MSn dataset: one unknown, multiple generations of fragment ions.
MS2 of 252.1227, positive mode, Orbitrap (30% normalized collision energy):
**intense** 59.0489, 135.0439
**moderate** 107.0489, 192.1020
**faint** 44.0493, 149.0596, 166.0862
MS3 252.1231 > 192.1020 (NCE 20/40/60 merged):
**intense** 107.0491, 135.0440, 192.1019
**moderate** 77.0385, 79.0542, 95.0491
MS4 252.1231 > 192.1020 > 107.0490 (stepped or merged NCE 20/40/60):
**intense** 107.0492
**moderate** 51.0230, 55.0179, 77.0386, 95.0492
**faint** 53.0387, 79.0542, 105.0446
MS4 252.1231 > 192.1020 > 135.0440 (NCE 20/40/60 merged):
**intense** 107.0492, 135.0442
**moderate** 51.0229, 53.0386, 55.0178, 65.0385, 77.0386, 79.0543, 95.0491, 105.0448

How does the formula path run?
C13H18NO4+ -(C2H4O2)-> C11H14NO2+ -(C4H7NO)-> C7H7O+
C13H18NO4+ -(C2H4O2)-> C11H14NO2+ -(C3H7N)-> C8H7O2+
Q: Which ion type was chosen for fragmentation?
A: [M+H]+
Q: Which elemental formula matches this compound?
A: C13H17NO4
Q: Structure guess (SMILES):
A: COC(C)C(=O)N(C)Cc1ccc(C(=O)O)cc1
